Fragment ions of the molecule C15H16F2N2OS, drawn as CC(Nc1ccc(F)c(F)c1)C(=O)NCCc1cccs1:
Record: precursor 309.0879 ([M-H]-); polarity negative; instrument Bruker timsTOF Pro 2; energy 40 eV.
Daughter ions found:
{"productMz": [88.0193, 93.0142, 96.0040, 97.0121, 113.0216, 128.0320, 152.0303, 154.0472, 181.0582, 199.0678], "I": [0.032, 0.050, 0.160, 0.348, 0.450, 1.000, 0.068, 0.587, 0.020, 0.090], "annotation": ["C6H2N-", "C6H2F-", "C5H4S-", "C5H5S-", "C6H3F2-", "C6H4F2N-", "C8H4F2N-", "C8H6F2N-", "C9H7F2N2-", ""]}
